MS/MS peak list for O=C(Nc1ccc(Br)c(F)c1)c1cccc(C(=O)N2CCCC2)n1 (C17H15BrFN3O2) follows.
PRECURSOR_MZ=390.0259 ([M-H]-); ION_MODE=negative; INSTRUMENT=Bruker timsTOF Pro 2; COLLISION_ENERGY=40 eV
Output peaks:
strong (>30%): 78.920 [Br-] 213.931 [C7H2BrFNO-] 390.027 [C17H14BrFN3O2-]
medium (5-30%): 134.004 [C7HFNO-] 187.952 [C6H4BrFN-] 292.974 [C12H7BrFN2O-] 362.031 [C16H14BrFN3O-]
weak (<5%): 334.038 [C15H14BrFN3-]
CCS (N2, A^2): 186.3
